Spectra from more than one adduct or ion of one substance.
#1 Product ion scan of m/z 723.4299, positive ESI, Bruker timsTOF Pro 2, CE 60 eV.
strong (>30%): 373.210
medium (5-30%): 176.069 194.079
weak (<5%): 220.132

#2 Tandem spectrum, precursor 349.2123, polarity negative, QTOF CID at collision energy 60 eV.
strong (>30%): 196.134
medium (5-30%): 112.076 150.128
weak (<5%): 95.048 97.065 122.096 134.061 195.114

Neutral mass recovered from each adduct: 350.2203 from 723.4299 as [2M+Na]+; 350.2196 from 349.2123 as [M-H]-.
What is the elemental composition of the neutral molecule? C19H30N2O4
Annotate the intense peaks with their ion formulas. from the [M-H]- precursor, 196.134 C11H18NO2-, 150.128 C10H16N-, 112.076 C6H10NO-, 95.048 C6H7O-
Structure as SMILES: C1CCCC(C2CC(C(=O)O)N(C(=O)CN3CCCCCC3=O)C2)C1
Putative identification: 4-cyclohexyl-1-[2-(2-oxoazepan-1-yl)acetyl]pyrrolidine-2-carboxylic acid
